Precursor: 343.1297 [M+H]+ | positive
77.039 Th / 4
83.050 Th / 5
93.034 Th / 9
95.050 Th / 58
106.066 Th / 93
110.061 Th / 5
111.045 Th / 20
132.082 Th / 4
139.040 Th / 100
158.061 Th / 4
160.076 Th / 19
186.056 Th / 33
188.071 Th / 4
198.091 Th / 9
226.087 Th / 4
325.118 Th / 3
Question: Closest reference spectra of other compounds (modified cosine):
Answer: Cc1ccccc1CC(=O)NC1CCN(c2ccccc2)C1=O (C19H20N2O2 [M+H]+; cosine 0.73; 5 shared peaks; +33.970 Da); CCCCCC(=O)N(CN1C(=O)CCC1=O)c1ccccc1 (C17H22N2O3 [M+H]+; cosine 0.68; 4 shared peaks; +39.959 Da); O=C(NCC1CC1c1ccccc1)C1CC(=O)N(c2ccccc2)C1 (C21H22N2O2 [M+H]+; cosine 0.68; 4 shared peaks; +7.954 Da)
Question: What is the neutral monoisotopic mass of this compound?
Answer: 342.1216
Question: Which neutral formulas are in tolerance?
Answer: C18H18N2O5 (+2.5 ppm), C12H27N2O3PS2 (+6.9 ppm), C8H20Cl2N10O (+7.5 ppm); 74 CHNOPSFCl formulas within 10 ppm
Question: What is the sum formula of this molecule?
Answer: C18H18N2O5
Question: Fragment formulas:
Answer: 139.040 C7H7O3+, 106.066 C7H8N+, 95.050 C6H7O+
Question: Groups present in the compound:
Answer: carboxylic acid; amide; lactam; benzene ring; furan
Question: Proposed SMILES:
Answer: Cc1cc(CNC(=O)C2CC(=O)N(c3ccccc3)C2)oc1C(=O)O
Question: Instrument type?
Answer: Bruker timsTOF Pro 2
Question: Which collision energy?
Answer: 40 eV
Question: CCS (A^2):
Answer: 175.1
